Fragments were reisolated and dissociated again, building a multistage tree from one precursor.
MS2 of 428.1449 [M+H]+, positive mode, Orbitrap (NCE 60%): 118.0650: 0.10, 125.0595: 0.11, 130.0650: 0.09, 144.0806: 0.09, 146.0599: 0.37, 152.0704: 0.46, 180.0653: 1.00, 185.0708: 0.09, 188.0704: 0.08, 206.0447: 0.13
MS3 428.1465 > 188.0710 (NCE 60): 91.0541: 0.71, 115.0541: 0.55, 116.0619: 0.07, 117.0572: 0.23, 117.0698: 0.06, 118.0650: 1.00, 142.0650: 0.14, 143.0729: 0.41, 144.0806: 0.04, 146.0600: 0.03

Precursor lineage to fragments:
C21H22N3O7+ -(C10H12N2O5)-> C11H10NO2+
Which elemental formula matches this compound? C21H21N3O7. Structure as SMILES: c1ccc2c(CC(NC(=O)Nc3cc(OC)c(OC)cc3C(=O)O)C(=O)O)c[nH]c2c1.
